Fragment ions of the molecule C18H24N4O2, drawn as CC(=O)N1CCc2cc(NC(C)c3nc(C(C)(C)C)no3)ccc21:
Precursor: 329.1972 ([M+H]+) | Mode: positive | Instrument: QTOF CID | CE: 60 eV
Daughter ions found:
(118.065, 59) C8H8N+; (119.073, 100) C8H9N+
(133.076, 65) C8H9N2+; (134.084, 44) C8H10N2+
(144.081, 18) C10H10N+; (159.092, 25) C10H11N2+
(160.099, 16) C10H12N2+; (161.107, 28) C10H13N2+
